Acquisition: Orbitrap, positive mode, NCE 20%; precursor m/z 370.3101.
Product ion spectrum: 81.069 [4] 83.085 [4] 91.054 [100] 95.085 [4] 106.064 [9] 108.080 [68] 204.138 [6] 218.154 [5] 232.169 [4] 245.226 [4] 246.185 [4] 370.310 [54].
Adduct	[M+H]+
Formula	C25H39NO
Class	Fatty Acyls
Smiles	CCCCCC=CCC=CCCCCCCCC(=O)NCc1ccccc1
Name	N-Benzyl Linoleamide
